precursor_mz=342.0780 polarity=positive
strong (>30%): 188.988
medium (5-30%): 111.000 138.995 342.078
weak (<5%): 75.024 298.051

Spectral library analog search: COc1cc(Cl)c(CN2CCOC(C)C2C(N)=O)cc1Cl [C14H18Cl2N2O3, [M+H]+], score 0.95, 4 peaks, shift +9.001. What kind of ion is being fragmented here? [M+H]+. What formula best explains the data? C15H17Cl2N3O2. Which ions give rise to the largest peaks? 188.988 C8H7Cl2O+; 138.995 C7H4ClO+; 111.000 C6H4Cl+. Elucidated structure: COc1cc(Cl)c(CNC2CCOC2c2ccn[nH]2)cc1Cl. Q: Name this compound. (2S,3S)-N-[(2,5-dichloro-4-methoxyphenyl)methyl]-2-(1H-pyrazol-5-yl)oxolan-3-amine. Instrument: Bruker timsTOF Pro 2. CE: stepped 20/40/60 eV. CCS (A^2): 175.6.
